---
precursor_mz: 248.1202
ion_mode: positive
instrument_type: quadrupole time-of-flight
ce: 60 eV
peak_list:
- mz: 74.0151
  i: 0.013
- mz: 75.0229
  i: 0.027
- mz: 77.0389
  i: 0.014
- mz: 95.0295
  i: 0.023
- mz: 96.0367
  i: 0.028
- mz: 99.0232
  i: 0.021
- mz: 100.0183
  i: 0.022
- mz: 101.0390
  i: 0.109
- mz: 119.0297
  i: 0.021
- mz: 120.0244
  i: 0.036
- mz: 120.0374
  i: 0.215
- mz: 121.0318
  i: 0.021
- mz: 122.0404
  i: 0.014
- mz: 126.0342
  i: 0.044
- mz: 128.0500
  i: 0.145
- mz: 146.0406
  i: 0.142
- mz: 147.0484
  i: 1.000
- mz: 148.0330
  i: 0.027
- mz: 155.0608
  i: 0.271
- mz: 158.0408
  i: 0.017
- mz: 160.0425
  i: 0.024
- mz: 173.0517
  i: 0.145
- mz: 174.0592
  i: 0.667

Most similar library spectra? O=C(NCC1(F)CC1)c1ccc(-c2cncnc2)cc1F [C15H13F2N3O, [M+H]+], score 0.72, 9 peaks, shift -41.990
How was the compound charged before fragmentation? [M+H]+
Molecule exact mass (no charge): 247.1121
Formula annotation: C13H14FN3O
Fragmentation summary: 174.0592 C10H7FN2+; 173.0517 C10H6FN2+; 155.0608 C10H7N2+; 147.0484 C9H6FN+; 128.0500 C9H6N+
Which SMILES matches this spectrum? C(Nc1ccnc2cc(F)ccc12)C(=O)N(C)C
